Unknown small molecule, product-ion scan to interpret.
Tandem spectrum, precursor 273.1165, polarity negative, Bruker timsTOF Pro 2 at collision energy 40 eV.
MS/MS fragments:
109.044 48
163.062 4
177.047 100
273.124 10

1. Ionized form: [M-H]-
2. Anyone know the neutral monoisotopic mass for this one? 274.1230
3. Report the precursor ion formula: C14H14FN4O-
4. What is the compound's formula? C14H15FN4O
5. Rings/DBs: 9
6. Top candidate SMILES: Fc1cc(C(=O)Nc2nnc3n2CCCC3)ccc1C
